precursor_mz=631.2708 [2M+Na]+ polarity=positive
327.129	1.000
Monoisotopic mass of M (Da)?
304.1399
What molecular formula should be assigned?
C14H19F3N2O2
Instrument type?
Bruker timsTOF Pro 2
Which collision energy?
20 eV
CCS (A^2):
229.9
